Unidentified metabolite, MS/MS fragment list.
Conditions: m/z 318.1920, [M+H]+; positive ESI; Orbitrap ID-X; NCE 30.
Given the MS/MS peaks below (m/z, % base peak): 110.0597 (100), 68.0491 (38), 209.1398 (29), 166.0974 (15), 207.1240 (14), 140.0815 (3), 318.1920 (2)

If [M+H]+ is correct, the neutral compound is 318.1920 - 1.0073 = 317.1847 Da.
Mass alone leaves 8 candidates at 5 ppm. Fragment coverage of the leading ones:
C16H31NOS2 +0.1 ppm, 91%
C11H24ClN9 +1.3 ppm, 48%
C16H23N5O2 -1.4 ppm, 100%
C15H27NO6 +2.8 ppm, 69%
Second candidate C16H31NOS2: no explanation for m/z 166.0974. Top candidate C16H23N5O2: C8H12N3O+.
Fragment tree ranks C16H23N5O2 first (-1.4 ppm, RDBE 8).
Which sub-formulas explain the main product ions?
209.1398 C10H17N4O+, loss of C6H7NO
207.1240 C10H15N4O+, loss of C6H9NO
166.0974 C8H12N3O+, loss of C8H12N2O
140.0815 C6H10N3O+, loss of C10H14N2O
110.0597 C6H8NO+, loss of C10H16N4O
68.0491 C4H6N+, loss of C12H18N4O2
The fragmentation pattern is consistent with COc1cc(C)nc(N2CCN(Cc3c(C)noc3C)CC2)n1, formula C16H23N5O2.
